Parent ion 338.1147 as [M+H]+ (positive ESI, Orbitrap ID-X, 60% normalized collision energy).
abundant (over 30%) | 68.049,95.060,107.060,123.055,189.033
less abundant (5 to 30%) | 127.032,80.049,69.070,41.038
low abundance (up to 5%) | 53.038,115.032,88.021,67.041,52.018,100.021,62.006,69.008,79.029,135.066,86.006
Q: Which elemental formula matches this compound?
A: C13H18F3N3O2S
Q: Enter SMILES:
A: O=S(=O)(c1cnc2n1CCC2)N(CC(F)(F)F)C1CCCC1
